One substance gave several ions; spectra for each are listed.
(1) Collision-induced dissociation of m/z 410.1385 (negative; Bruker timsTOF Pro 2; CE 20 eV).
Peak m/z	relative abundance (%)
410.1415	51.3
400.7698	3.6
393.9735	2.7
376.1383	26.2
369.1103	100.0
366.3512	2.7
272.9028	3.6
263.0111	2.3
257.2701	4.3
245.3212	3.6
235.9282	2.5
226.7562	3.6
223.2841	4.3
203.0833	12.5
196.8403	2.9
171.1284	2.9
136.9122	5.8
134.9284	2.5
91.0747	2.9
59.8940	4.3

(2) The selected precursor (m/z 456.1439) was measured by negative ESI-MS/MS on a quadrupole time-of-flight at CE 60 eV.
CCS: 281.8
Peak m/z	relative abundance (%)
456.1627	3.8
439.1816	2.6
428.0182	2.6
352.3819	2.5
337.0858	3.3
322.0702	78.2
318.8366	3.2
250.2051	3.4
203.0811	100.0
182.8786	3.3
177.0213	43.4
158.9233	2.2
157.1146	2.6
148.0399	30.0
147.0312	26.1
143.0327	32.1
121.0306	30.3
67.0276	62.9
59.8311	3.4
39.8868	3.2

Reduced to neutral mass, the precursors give 411.1458 from 410.1385 as [M-H]-; 411.1457 from 456.1439 as [M+HCOO]-.
Formula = C21H22ClN5O2
Fragments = from the [M+HCOO]- precursor, 203.0811 C11H11N2O2-
Smiles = Cc1ccc(CNC(=O)NCC(=O)NCc2c(Cl)cccc2-n2ccnc2)cc1
